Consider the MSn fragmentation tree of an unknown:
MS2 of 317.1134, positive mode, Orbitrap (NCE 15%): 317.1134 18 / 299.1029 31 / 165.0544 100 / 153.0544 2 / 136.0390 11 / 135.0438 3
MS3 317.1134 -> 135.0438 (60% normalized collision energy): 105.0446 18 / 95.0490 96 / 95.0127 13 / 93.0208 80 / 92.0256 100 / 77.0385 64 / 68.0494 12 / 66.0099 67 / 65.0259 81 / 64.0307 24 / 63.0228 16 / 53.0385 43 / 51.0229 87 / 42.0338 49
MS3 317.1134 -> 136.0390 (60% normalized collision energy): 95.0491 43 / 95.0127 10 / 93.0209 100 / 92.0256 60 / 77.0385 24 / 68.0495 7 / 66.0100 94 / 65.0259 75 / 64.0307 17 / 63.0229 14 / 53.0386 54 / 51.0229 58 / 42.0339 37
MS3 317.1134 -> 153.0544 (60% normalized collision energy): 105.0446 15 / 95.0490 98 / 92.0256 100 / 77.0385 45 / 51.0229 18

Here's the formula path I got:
C16H17N2O5+ -(C8H10N2O3)-> C8H7O2+
C16H17N2O5+ -(C9H11NO3)-> C7H6NO2+
C16H17N2O5+ -(C8H8N2O2)-> C8H9O3+
Which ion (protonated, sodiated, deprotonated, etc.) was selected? [M+H]+
What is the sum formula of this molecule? C16H16N2O5
Identify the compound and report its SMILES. COc1ccc(C(=O)NCc2ccc(OC)c(C(=O)O)c2)cn1
